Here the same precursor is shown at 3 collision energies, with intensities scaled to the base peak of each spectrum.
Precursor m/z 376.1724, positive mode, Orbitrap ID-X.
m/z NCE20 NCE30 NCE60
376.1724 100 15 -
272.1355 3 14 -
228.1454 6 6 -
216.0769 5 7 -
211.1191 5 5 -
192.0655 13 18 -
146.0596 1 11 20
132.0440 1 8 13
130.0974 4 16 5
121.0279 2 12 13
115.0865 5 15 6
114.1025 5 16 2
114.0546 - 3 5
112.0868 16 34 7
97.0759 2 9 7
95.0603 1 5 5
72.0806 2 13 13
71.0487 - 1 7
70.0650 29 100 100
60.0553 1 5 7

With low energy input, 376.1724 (C16H22N7O4+) is the prominent product ion; with high energy input, 70.0650 (C4H8N+) is.
{"adduct": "[M+H]+", "formula": "C16H21N7O4", "smiles": "NC(N)=NCCCC(NC(=O)CCn1nnc2ccccc2c1=O)C(=O)O"}
